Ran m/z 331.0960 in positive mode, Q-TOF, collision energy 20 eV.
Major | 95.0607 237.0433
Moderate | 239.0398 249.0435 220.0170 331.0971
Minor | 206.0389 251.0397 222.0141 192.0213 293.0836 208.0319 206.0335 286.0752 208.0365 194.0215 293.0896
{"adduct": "[M+H]+", "formula": "C16H15ClN4O2", "smiles": "Cc1n[nH]cc1CNC(=O)Cc1coc(-c2ccc(Cl)cc2)n1", "name": "2-[2-(4-chlorophenyl)-1,3-oxazol-4-yl]-N-[(3-methyl-1H-pyrazol-4-yl)methyl]acetamide"}
